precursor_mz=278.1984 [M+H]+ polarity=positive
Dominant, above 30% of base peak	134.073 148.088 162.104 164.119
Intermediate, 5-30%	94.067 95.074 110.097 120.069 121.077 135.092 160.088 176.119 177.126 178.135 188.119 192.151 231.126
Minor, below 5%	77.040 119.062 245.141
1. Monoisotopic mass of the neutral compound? 277.1903
2. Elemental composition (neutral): C14H23N5O
3. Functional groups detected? urea; pyrimidine
4. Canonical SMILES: CC(C)(C)c1ccnc(N2CCCN(C(N)=O)CC2)n1
5. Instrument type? Bruker timsTOF Pro 2
6. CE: 60 eV
7. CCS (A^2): 160.8
